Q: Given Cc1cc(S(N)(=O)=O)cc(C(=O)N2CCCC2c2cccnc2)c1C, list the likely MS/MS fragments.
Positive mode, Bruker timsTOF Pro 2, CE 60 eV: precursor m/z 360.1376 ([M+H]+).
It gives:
dominant, >30%: 77.0393	91.0547	93.0704	103.0544	117.0575	120.0812	121.0649	130.0654	179.0861	184.0432	192.0900	207.1056	212.0386	224.1438	234.1281	235.1351
